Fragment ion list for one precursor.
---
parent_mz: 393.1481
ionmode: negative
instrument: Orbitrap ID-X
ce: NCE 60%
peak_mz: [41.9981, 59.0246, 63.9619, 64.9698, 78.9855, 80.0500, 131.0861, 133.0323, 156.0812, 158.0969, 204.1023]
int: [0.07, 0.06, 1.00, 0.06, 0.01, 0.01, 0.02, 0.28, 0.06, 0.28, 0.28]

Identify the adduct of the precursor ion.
[M-H]-
Mass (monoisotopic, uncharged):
394.1562
Main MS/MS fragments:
204.1023 C12H14NO2-, 158.0969 C11H12N-, 133.0323 C5H9O2S-, 63.9619 O2S-, 41.9981 CNO-
Diagnostic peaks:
41.9981 = cyanate
Based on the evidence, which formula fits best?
C19H26N2O5S
Equivalents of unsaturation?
8
Functional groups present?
carboxylic acid; urea; benzene ring; piperidine
Inferred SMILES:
c1cccc(C2CCN(C(=O)NCC3CCCCS3(=O)=O)CC2)c1C(=O)O
